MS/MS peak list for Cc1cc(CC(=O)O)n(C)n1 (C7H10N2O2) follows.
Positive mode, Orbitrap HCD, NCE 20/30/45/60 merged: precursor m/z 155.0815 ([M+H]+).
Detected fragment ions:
42.0337/0.065, 56.0493/0.021, 68.0491/0.079, 81.0445/0.023 (C4H5N2+), 82.0647/0.045, 83.0601/0.062 (C4H7N2+), 109.0756/0.906 (C6H9N2+), 110.0835/0.042 (C6H10N2+), 111.0914/0.038 (C6H11N2+), 155.0814/1.000 (C7H11N2O2+)
